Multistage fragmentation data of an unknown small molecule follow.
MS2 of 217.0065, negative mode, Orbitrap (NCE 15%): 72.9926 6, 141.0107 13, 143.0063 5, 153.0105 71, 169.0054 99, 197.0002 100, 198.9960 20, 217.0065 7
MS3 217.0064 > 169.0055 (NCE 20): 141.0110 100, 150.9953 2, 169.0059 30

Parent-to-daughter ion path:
C9H7ClFO3- -(CHFO)-> C8H6ClO2-
Question: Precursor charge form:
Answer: [M-H]-
Question: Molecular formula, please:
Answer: C9H8ClFO3
Question: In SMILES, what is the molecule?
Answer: O=C(O)C(O)Cc1c(F)cccc1Cl
